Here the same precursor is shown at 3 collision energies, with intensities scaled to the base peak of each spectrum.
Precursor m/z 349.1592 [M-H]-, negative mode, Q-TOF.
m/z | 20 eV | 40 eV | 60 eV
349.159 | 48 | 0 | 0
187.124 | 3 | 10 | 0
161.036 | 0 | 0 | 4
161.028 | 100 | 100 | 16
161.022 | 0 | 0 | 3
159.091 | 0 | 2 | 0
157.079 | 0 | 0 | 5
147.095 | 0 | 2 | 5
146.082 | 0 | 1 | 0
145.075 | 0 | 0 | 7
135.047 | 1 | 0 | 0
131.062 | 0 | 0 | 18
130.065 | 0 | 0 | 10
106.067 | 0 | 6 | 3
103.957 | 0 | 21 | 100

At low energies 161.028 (C6H9O3S-) dominates the spectrum; 103.957 (C2O3S-) does so at high energies.
1. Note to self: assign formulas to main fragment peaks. 187.124 C12H15N2-, 161.028 C6H9O3S-, 103.957 C2O3S-
2. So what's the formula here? C18H26N2O3S
3. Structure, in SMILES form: c1ccc2c(c1C)N(C1CC1)CCN2C(=O)CS(=O)(=O)CC(C)C
4. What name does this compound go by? 1-(4-cyclopropyl-5-methyl-1,2,3,4-tetrahydroquinoxalin-1-yl)-2-(2-methylpropanesulfonyl)ethan-1-one
